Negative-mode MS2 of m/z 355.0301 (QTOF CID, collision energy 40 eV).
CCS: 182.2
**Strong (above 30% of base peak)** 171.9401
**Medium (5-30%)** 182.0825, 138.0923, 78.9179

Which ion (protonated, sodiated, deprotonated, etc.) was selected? [M-H]-. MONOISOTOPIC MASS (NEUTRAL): 356.0372. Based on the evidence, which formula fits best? C14H17BrN2O4. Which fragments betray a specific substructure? 78.9179 = bromide. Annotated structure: O=C(O)C1CCCN(C(=O)CCn2cc(Br)ccc2=O)C1.
